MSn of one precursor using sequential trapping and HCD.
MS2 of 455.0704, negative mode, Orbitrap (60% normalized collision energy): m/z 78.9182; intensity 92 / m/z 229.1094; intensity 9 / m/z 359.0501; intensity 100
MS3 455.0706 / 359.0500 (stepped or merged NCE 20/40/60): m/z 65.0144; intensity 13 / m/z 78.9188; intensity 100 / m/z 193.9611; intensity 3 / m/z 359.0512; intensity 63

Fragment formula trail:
C19H19BrF3N4O-, minus C3H3F3 gives C16H16BrN4O-
Q: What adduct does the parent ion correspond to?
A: [M-H]-
Q: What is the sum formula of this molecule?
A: C19H20BrF3N4O
Q: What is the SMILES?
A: O=C(c1cc2n(n1)C(C(F)(F)F)CC(c1ccc(Br)cc1)N2)N1CCCCC1
Q: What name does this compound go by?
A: 5-(4-bromophenyl)-2-(1-piperidinylcarbonyl)-7-(trifluoromethyl)-4,5,6,7-tetrahydropyrazolo[1,5-a]pyrimidine
